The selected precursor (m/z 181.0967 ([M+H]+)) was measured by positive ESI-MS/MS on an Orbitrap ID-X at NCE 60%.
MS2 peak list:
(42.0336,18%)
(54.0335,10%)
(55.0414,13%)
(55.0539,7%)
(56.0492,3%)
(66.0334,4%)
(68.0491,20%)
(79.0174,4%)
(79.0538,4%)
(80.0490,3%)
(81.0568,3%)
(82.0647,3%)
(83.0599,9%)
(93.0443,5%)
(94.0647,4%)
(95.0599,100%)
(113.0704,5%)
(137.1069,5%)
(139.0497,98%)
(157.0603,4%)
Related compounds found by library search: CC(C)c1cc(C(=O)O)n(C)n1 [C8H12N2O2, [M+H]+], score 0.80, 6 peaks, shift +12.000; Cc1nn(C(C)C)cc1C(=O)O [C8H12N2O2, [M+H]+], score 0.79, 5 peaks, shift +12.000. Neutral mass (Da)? 180.0899. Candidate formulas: C4H13ClN6 (+2.2 ppm), C9H12N2O2 (-2.5 ppm). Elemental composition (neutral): C9H12N2O2. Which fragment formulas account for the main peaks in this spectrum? 139.0497 C6H7N2O2+, 95.0599 C5H7N2+, 83.0599 C4H7N2+. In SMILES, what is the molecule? Cn1nc2c(c1C(=O)O)CCCC2.
